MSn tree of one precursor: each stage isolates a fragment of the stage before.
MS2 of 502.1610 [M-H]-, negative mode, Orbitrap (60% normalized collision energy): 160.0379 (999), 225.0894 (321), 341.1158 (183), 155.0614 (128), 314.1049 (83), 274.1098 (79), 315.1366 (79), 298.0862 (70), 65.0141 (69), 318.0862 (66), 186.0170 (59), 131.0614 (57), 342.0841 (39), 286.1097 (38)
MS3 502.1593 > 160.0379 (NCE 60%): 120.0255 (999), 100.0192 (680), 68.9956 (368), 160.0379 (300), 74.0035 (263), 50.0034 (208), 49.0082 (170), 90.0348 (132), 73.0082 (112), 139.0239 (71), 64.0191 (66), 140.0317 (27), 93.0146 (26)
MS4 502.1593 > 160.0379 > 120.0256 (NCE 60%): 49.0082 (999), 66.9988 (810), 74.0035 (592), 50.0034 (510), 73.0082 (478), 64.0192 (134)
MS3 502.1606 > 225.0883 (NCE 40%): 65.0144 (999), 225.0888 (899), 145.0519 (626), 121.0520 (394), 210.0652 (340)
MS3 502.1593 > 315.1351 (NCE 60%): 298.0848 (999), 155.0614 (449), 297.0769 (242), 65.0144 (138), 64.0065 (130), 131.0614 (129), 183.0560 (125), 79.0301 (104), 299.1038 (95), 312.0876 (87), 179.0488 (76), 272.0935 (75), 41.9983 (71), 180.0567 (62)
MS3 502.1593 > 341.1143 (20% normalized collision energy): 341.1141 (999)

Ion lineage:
C26H19F3N7O- -(C19H14N6O)-> C7H5F3N- -(F2H2)-> C7H3FN-
C26H19F3N7O- -(C15H10F3NO)-> C11H9N6-
C26H19F3N7O- -(C8H4F3NO)-> C18H15N6-
What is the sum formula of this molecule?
C26H20F3N7O
Chemical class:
Benzene and substituted derivatives / Anilides
Deduced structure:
Cc1ccc(C(=O)Nc2cccc(C(F)(F)F)c2)cc1Nc1nc(-c2cccnc2)nc2c1cnn2C
Substance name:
NVP-BHG712
